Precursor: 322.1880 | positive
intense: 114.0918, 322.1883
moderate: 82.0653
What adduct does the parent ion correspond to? [M+H]+
State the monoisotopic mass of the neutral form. 321.1801
Formula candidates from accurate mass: C15H23N5O3 (+2.0 ppm), C10H23F4N5O2 (+6.0 ppm), C15H23F4N3 (-6.5 ppm); 16 CHNOPSFCl formulas within 10 ppm
Give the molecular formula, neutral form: C15H23N5O3
Major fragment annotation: 114.0918 C6H12NO+, 82.0653 C5H8N+
Structure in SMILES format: COC1CC(C(=O)N2CCN(c3cnn(C)c3)C(=O)C2)N(C)C1
Instrument: Bruker timsTOF Pro 2
Energy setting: 20 eV
Collision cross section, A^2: 178.7
